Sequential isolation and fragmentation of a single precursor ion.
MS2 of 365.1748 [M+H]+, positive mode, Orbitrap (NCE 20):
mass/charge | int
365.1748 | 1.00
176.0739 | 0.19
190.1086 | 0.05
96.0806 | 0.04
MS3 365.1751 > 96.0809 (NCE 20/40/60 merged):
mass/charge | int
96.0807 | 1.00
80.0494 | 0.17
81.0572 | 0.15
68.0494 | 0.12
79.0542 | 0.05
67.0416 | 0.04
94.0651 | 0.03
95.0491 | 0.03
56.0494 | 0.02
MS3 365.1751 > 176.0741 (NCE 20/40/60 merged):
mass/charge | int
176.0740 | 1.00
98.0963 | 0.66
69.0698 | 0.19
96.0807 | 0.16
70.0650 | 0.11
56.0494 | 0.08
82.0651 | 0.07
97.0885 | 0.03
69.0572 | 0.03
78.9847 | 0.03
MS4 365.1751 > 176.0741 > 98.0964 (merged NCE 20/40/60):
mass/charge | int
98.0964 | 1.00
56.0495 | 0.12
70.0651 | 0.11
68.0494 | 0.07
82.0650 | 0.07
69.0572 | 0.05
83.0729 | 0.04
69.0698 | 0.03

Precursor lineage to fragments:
C16H25N6O2S+ -(C10H15N5O2S)-> C6H10N+
C16H25N6O2S+ -(C9H11N5)-> C7H14NO2S+ -(CH2O2S)-> C6H12N+
1. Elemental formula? C16H24N6O2S
2. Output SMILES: Cc1cc(C)n(-c2ccnc(NC3CCN(S(C)(=O)=O)CC3C)n2)n1
